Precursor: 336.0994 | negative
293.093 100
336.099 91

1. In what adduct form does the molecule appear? [M-H]-
2. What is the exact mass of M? 337.1063
3. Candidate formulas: C11H21ClN5O3P (-1.1 ppm), C18H15N3O4 (+1.2 ppm), C13H16ClN7O2 (+3.8 ppm), C14H11N9O2 (+9.2 ppm); 69 CHNOPSFCl formulas within 10 ppm
4. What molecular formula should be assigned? C18H15N3O4
5. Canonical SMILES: COC(=O)c1ccc(C(=O)Nc2ccc(-c3nnco3)cc2C)cc1
6. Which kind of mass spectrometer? Bruker timsTOF Pro 2
7. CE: 20 eV
8. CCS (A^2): 184.1
